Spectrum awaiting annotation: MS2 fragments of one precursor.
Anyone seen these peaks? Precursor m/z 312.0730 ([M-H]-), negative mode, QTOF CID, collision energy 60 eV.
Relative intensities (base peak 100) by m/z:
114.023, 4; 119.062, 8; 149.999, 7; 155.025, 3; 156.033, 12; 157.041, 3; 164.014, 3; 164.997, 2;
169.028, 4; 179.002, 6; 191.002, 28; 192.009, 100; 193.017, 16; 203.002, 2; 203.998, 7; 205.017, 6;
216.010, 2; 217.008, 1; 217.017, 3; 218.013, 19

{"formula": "C14H14ClF2N3O", "smiles": "O=c1[nH]c(CN2CCCC2C(F)F)nc2ccc(Cl)cc12", "name": "6-chloro-2-{[(2R)-2-(difluoromethyl)pyrrolidin-1-yl]methyl}-3,4-dihydroquinazolin-4-one"}
